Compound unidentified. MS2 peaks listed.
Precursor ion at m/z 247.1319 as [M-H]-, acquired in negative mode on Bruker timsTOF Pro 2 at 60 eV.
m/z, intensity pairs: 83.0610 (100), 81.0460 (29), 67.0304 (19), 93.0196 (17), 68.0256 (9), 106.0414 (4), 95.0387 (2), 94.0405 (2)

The [M-H]- assignment implies a neutral mass of 247.1319 + 1.0073 = 248.1392 Da.
11 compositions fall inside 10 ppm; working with C11H16N6O (+2.5 ppm; RDBE 7).
Identify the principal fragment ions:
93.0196 C3HN4-, loss of C8H14N2O
83.0610 C4H7N2-, loss of C7H8N4O
81.0460 C4H5N2-, loss of C7H10N4O
68.0256 C2H2N3-, loss of C9H13N3O
67.0304 C3H3N2-, loss of C8H12N4O
The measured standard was 3-methyl-N-{[1-(propan-2-yl)-1H-1,2,4-triazol-5-yl]methyl}-1H-pyrazole-5-carboxamide (C11H16N6O), SMILES Cc1cc(C(=O)NCc2ncnn2C(C)C)[nH]n1.
